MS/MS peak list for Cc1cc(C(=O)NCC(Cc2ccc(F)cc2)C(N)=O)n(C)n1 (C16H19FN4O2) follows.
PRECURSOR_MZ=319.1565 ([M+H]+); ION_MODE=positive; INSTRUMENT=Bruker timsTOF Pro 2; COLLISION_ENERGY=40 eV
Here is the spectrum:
109.0450,5 (C7H6F+);
115.0547,8 (C9H7+);
123.0557,100 (C6H7N2O+);
135.0607,35 (C9H8F+);
152.0821,27 (C7H10N3O+);
163.0554,4 (C10H8FO+)
Ion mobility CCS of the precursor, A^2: 171.4
